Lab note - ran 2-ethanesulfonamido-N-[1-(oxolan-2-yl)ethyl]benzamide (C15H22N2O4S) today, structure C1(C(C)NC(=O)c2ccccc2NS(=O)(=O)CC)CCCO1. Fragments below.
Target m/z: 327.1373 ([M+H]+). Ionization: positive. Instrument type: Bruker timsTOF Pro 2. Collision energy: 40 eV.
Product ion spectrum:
99.081; I=8 C6H11O+
110.007; I=4 C5H4NS+
116.108; I=5 C6H14NO+
119.038; I=7 C7H5NO+
120.045; I=26 C7H6NO+
165.997; I=100 C7H4NO2S+
212.039; I=15 C9H10NO3S+
CCS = 169.3
